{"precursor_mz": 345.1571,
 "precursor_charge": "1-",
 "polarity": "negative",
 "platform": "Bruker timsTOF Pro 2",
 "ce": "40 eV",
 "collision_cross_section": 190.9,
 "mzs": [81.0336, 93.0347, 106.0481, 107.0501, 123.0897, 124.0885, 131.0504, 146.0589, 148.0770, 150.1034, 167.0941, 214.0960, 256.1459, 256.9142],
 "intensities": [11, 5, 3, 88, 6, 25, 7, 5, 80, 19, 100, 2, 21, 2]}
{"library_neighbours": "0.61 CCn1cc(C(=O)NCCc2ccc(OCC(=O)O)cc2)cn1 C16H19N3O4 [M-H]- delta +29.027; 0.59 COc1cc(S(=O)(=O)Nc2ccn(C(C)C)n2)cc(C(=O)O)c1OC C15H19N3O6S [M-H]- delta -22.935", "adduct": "[M+HCOO]-", "formula": "C16H20N4O2", "smiles": "CCCn1cc(NC(=O)NC2COc3ccccc3C2)cn1"}
